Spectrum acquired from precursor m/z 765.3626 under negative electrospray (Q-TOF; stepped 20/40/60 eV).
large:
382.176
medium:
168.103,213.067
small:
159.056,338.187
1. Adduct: [2M-H]-
2. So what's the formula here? C21H25N3O4
3. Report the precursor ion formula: C42H49N6O8-
4. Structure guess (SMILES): O=C(O)C1CC2CCCCC2N1C(=O)CCCc1nc2ccccc2c(=O)[nH]1
